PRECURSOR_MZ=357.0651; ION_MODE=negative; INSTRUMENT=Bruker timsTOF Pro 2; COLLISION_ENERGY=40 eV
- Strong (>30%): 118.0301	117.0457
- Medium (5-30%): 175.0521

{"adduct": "[M-H]-", "neutral_mass": "358.0720", "formula": "C18H15ClN2O4", "precursor_ion": "C18H14ClN2O4-", "rdbe": "12", "smiles": "c1cccc(C(CC(=O)O)NC(=O)COc2ccc(C#N)cc2)c1Cl", "name": "3-(2-chlorophenyl)-3-[2-(4-cyanophenoxy)acetamido]propanoic acid"}
